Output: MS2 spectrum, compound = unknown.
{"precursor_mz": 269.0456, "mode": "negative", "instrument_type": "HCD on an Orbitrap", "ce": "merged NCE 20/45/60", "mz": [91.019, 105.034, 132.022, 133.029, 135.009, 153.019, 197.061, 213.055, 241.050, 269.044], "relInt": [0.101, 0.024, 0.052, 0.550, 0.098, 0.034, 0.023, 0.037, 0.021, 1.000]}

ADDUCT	[M-H]-
NEUTRAL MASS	270.0528
PRECURSOR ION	C15H9O5-
FORMULA	C15H10O5
CLASS	Phenylpropanoids and polyketides > Flavonoids > Flavones
SMILES	O=c1cc(-c2ccc(O)c(O)c2)oc2cc(O)ccc12
NAME	7,3',4'-Trihydroxyflavone
